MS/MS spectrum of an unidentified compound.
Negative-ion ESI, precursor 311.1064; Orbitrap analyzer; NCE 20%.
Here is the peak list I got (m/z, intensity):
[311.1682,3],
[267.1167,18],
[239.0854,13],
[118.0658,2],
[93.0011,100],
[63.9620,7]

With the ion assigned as [M-H]-, the free molecule has mass 311.1064 + 1.0073 = 312.1137.
Accurate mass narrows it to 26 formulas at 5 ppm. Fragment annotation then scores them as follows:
C9H21ClN6O2S +0.5 ppm, 99%
C8H21N6O3PS +1.1 ppm, 100%
C14H20N2O4S -2.2 ppm, 100%
C13H23F2O2PS +3.9 ppm, 76%
Tied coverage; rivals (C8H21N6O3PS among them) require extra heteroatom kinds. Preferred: C14H20N2O4S, -2.2 ppm, RDBE 6.
Breaking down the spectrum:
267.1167 C13H19N2O2S-, loss of carbon dioxide (CO2)
239.0854 C11H15N2O2S-, loss of C3H4O2
93.0011 C2H5O2S-, loss of C12H14N2O2
63.9620 O2S-, loss of C14H19N2O2
These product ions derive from CCS(=O)(=O)N1CCN(C(C(=O)O)c2ccccc2)CC1, molecular formula C14H20N2O4S.
